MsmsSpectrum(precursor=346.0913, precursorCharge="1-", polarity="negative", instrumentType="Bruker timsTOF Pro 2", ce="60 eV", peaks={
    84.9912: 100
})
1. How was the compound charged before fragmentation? [M-H]-
2. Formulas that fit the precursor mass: C15H16F3NO5 (+1.5 ppm), C11H23FNO6PS (+5.2 ppm), C18H21NO2S2 (-8.1 ppm); 86 CHNOPSFCl formulas within 10 ppm
3. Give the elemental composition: C15H16F3NO5
4. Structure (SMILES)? O=C(O)CN(C(=O)c1ccc(OC(F)(F)F)cc1)C1CCOCC1
